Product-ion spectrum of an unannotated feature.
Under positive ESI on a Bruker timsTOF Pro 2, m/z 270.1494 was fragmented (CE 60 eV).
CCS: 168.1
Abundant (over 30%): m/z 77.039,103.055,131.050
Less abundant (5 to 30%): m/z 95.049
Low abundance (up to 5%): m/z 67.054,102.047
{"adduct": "[M+H-NH3]+", "formula": "C17H22N2O2", "smiles": "c1cc(C(=O)NC2CCCC2C(N)=O)ccc1C1CCC1", "name": "N-(2-carbamoylcyclopentyl)-4-cyclobutylbenzamide"}
